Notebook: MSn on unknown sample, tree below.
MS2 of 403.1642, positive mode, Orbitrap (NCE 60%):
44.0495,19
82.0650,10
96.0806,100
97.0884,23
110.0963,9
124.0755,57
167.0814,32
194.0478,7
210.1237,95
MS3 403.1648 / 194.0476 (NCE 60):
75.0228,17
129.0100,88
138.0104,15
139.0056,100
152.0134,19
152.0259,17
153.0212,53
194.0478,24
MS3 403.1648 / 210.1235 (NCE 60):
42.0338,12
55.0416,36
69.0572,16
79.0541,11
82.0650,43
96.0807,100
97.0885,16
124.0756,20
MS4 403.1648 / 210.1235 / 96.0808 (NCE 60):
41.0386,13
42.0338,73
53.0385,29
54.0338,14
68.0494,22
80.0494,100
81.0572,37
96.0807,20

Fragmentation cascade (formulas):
C19H24ClN6O2+, minus C10H15N3O2 gives C9H9ClN3+
C19H24ClN6O2+, minus C9H8ClN3 gives C10H16N3O2+, minus C4H6N2O2 gives C6H10N+
{"adduct": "[M+H]+", "formula": "C19H23ClN6O2", "smiles": "Cn1c(CN2CCC(C3(C)NC(=O)NC3=O)CC2)nnc1-c1ccc(Cl)cc1"}
